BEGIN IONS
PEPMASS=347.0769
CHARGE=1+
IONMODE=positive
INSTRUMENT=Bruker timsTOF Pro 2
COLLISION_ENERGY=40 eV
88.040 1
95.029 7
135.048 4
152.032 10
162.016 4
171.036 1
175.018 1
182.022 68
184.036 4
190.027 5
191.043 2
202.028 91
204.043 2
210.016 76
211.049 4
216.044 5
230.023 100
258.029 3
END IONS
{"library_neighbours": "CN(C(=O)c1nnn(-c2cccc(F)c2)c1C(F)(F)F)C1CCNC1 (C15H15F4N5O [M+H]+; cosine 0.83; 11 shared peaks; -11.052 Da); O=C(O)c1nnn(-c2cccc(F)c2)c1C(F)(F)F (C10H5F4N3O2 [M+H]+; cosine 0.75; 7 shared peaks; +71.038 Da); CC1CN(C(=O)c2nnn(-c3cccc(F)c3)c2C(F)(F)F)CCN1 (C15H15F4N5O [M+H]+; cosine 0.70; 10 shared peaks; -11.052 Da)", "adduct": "[M+H]+", "formula": "C13H10F4N4O3", "fragments": "258.029 C10H4F4N3O+, 95.029 C6H4F+", "name": "methyl 2-{[1-(3-fluorophenyl)-5-(trifluoromethyl)-1H-1,2,3-triazol-4-yl]formamido}acetate", "smiles": "COC(=O)CNC(=O)c1nnn(-c2cccc(F)c2)c1C(F)(F)F"}
